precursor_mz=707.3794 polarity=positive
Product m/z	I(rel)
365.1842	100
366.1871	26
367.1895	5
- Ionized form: [2M+Na]+
- Elemental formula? C20H26N2O3
- Annotate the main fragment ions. 365.1842 C20H26N2NaO3+
- MS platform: Bruker timsTOF Pro 2
- Energy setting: stepped 20/40/60 eV
- Collision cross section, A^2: 264.4
